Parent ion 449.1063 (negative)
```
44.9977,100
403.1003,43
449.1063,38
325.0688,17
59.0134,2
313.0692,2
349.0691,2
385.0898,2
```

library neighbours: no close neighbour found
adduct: [M+HCOO]-
formula: C21H21FO5S
fragments: 403.1003 C21H20FO5S-
rdbe: 11
groups: alcohol, benzene ring, thiophene, aryl fluoride
smiles: C1(CO)OC(c2ccc(F)c(Cc3cc4ccccc4s3)c2)C(O)C(O)C1O
name: Ipragliflozin
instrument: Orbitrap ID-X
collision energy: merged NCE 15/20/30/60
